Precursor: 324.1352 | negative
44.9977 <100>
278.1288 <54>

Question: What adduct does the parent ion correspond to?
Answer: [M+HCOO]-
Question: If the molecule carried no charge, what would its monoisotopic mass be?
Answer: 279.1372
Question: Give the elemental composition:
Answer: C17H17N3O
Question: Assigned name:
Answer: Ramosetron
Question: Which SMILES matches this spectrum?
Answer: C1(C(=O)c2cn(C)c3ccccc23)CCc2nc[nH]c2C1
Question: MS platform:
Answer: Orbitrap ID-X
Question: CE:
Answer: 15% (normalized)
